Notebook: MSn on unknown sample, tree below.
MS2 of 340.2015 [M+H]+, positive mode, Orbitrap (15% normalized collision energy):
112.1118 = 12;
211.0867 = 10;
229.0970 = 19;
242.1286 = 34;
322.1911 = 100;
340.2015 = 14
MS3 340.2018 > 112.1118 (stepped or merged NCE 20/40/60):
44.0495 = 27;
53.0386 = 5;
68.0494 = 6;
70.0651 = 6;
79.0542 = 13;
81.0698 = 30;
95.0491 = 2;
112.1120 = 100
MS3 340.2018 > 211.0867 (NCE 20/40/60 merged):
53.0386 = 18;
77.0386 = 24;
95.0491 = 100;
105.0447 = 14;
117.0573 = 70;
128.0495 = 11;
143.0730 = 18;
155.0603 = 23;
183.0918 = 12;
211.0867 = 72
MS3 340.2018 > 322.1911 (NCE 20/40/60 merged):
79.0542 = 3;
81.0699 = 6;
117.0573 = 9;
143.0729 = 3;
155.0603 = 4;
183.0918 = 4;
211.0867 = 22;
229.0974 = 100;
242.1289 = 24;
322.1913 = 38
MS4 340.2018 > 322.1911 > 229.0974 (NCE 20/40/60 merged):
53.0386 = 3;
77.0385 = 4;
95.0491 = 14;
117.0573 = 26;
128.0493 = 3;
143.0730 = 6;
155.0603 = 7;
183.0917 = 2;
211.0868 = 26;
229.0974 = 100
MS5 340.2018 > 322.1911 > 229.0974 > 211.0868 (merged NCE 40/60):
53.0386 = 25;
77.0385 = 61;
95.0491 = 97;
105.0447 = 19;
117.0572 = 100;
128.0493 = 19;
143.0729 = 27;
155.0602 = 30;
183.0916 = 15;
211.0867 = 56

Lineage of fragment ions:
C20H26N3O2+ -(C13H12N2O2)-> C7H14N+
C20H26N3O2+ -(C7H15NO)-> C13H11N2O+
C20H26N3O2+ -(H2O)-> C20H24N3O+
- What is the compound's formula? C20H25N3O2
- Elucidated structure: C1CCC(O)(CN(C)C(=O)c2nn(-c3ccccc3)c3c2CCC3)C1
